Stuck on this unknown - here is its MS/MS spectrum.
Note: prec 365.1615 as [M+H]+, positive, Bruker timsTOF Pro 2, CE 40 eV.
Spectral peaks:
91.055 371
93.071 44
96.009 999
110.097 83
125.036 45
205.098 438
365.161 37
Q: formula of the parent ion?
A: C20H21N4O3+
Q: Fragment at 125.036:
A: C5H5N2O2+
Q: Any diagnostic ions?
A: 91.055 = benzyl/tropylium
Q: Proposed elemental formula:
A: C20H20N4O3
Q: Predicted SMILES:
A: O=C(c1cocn1)N1CC2CCCC2(c2nc(Cc3ccccc3)no2)C1
Q: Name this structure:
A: 5-[(3aS,6aS)-2-(1,3-oxazole-4-carbonyl)-octahydrocyclopenta[c]pyrrol-3a-yl]-3-benzyl-1,2,4-oxadiazole
